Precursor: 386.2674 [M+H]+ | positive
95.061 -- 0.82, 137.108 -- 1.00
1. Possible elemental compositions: C20H31N7O (+2.9 ppm), C20H39N3S2 (+4.1 ppm), C22H40ClNS (+8.1 ppm), C20H36FN3OS (+9.9 ppm); 26 CHNOPSFCl formulas within 10 ppm
2. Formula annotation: C20H31N7O
3. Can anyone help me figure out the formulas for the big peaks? 137.108 C8H13N2+, 95.061 C5H7N2+
4. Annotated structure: CNC(=O)c1nc(C)c(C)c(N2CCC(NCc3cn(C(C)C)nc3C)C2)n1
5. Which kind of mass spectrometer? Bruker timsTOF Pro 2
6. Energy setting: 40 eV
7. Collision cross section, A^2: 200.5
